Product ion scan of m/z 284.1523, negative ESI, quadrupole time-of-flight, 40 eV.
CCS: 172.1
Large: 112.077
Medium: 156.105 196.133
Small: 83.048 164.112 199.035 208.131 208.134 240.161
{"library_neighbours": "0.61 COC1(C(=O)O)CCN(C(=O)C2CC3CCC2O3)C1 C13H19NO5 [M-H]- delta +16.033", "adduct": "[M-H]-", "neutral_mass": "285.1576", "candidate_formulas": "C9H21F2N5O3 (-5.9 ppm), C10H19F4N5 (+6.7 ppm), C14H23NO5 (+6.9 ppm), C12H23N5OS (-9.7 ppm), C9H24ClN5O3 (+9.9 ppm); 15 CHNOPSFCl formulas within 10 ppm", "formula": "C14H23NO5", "smiles": "O=C(C1C(C)OC(C)C1C)N1CCC(OC)(C(=O)O)C1", "name": "3-methoxy-1-(2,4,5-trimethyloxolane-3-carbonyl)pyrrolidine-3-carboxylic acid"}
